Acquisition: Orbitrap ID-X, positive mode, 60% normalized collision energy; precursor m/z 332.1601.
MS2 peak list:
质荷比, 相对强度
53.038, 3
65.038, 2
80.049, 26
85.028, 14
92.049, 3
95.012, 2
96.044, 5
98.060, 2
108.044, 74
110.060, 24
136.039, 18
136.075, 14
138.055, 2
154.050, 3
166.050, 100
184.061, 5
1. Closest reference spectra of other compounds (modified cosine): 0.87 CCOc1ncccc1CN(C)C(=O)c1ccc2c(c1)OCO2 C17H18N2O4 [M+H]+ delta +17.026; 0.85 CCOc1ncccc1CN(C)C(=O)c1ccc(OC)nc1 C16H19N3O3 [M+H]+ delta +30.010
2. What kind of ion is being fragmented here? [M+H]+
3. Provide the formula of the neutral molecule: C17H21N3O4
4. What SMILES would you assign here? CCOc1ncccc1CN(C)C(=O)c1ccc(OC)nc1OC
